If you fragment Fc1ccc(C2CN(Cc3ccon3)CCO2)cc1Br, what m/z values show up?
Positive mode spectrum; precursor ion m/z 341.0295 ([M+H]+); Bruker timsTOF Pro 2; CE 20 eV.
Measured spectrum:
abundant (above 30% of base peak):
125.071, 311.020, 341.030
less abundant (5-30%):
186.956, 259.000, 260.005, 269.993, 271.998, 274.006
